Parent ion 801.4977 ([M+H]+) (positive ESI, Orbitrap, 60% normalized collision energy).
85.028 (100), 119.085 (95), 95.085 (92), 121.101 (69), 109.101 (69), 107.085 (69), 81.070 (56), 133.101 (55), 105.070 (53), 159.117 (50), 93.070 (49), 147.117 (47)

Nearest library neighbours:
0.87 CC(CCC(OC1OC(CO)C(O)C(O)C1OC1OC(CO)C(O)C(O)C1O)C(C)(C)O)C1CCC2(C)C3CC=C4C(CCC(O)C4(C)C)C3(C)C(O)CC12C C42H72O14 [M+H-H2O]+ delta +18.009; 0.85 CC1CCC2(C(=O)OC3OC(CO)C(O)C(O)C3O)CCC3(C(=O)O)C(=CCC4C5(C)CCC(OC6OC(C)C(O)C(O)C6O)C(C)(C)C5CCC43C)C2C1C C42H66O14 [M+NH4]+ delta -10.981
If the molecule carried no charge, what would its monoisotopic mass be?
800.4922
Empirical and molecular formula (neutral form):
C42H72O14
Assigned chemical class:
Steroids and steroid derivatives / Steroidal glycosides
Which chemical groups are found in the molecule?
alcohol; glycoside; steroid-type tetracycle
Annotated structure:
CC(CCC(O)C(C)(C)O)C1CCC2(C)C3CC=C4C(CCC(OC5OC(COC6OC(CO)C(O)C(O)C6O)C(O)C(O)C5O)C4(C)C)C3(C)C(O)CC12C
What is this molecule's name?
Mogroside II-A2
